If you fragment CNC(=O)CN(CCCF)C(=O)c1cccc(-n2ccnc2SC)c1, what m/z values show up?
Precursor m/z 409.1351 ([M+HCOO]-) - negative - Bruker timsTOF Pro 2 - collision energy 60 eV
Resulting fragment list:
# major (> 30 %)
97.9938 / 112.0269 [C4H4N2O2-] / 113.0169 [C4H5N2S-] / 125.0360 [C5H5N2O2-]
# moderate (5–30 %)
96.0456 [C5H6NO-] / 111.0565 [C5H7N2O-] / 188.0420 / 228.0632 / 229.0316 / 230.0395 [C11H8N3OS-]
# minor (≤ 5 %)
110.0604 [C6H8NO-] / 141.0470 [C6H6FN2O-] / 153.0676 / 159.0656 / 182.0722 / 242.0411 / 256.0569
